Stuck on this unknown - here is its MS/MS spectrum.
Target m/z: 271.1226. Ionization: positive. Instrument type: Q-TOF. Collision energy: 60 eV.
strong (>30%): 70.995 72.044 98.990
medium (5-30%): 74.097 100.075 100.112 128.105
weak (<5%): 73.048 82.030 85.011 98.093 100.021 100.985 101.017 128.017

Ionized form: [M+H]+
Provide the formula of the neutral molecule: C11H18N4O2S
Top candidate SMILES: CCN(CC)C(=O)CCNC(=O)c1snnc1C
